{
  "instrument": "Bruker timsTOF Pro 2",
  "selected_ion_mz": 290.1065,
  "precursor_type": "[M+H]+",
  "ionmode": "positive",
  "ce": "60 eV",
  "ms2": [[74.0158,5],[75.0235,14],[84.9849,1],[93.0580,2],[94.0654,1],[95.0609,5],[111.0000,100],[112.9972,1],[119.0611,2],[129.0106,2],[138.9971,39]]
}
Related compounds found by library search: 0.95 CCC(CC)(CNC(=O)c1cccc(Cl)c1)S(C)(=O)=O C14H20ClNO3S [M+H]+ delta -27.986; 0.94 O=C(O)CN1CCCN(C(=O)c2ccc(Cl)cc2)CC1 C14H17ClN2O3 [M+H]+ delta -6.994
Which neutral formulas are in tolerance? C12H19NO5S (+2.9 ppm), C15H16ClN3O (+3.6 ppm), C13H12FN5O2 (+6.0 ppm); 33 CHNOPSFCl formulas within 10 ppm
Top-ranked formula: C15H16ClN3O
Annotate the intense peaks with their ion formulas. 111.0000 C6H4Cl+; 95.0609 C5H7N2+; 75.0235 C6H3+
Structure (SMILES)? Cn1cc(C2CCN(C(=O)c3ccc(Cl)cc3)C2)cn1
